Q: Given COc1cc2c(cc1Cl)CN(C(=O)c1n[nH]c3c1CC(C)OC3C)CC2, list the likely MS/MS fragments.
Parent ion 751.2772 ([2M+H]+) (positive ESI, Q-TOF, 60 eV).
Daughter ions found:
135.0566 102
179.0822 999 C9H11N2O2+
193.0982 34
196.0534 35 C10H11ClNO+
198.0677 159 C10H13ClNO+
Ion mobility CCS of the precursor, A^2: 278.6
